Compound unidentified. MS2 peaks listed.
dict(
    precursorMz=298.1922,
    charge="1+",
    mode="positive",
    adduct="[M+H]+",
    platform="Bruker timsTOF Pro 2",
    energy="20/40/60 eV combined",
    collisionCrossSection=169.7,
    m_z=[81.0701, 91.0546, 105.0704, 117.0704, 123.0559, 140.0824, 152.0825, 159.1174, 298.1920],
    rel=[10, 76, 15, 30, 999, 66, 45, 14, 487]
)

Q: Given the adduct [M+H]+, what is the neutral mass? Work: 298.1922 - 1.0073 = 297.1849 Da.
For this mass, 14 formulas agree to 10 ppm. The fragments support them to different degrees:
C15H24FN3O2 -1.1 ppm, 100%
C18H23N3O +2.7 ppm, 100%
C15H27N3OS -8.6 ppm, 100%
Coverage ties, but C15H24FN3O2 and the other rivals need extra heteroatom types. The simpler C18H23N3O is right (+2.7 ppm; RDBE 9).
Working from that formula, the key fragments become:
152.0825 C7H10N3O+, loss of C11H14
140.0824 C6H10N3O+, loss of C12H14
123.0559 C6H7N2O+, loss of C12H17N
117.0704 C9H9+, loss of C9H15N3O
91.0546 C7H7+, loss of C11H17N3O; benzyl/tropylium
Explained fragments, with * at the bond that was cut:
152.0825 *CN(*)C(=O)c1cc(C)n(C)n1
140.0824 *N(*)C(=O)c1cc(C)n(C)n1
123.0559 *C(=O)c1cc(C)n(C)n1
117.0704 *C(*)(C)Cc1ccccc1
This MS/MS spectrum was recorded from Cc1cc(C(=O)N2CCCC2(C)Cc2ccccc2)nn1C, which has the formula C18H23N3O.
